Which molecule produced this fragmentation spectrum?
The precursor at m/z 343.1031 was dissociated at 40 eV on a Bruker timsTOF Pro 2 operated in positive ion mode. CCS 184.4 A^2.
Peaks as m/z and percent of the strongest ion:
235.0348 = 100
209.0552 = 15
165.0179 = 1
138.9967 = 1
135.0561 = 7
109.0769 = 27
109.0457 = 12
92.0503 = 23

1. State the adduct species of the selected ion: [M+H]+
2. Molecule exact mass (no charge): 342.0951
3. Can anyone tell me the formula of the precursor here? C17H16FN4OS+
4. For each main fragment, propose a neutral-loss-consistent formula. 235.0348 C11H8FN2OS+; 209.0552 C10H10FN2S+; 135.0561 C7H7N2O+; 109.0457 C7H6F+
5. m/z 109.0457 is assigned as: C7H6F+
6. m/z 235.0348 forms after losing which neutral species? C6H8N2
7. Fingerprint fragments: 109.0457 = fluorobenzyl
8. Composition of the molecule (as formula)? C17H15FN4OS
9. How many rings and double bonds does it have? 12
10. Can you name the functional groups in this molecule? urea; benzene ring; pyridine; thiazole; aryl fluoride
11. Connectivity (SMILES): C(NC(=O)Nc1ncc(Cc2cccc(F)c2)s1)c1ccccn1
12. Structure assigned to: 3-{5-[(3-fluorophenyl)methyl]-1,3-thiazol-2-yl}-1-[(pyridin-2-yl)methyl]urea
